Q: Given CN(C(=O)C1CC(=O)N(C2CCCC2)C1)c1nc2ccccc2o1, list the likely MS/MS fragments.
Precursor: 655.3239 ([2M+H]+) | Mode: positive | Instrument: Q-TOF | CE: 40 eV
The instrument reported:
[98.0974, 3] "C6H12N+"; [149.0716, 20] "C8H9N2O+"; [180.1022, 3] "C10H14NO2+"; [193.1337, 2] "C11H17N2O+"; [203.0824, 4] "C11H11N2O2+"; [231.0769, 13] "C12H11N2O3+"; [260.1036, 11] "C13H14N3O3+"; [328.1665, 100] "C18H22N3O3+"
CCS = 266.2
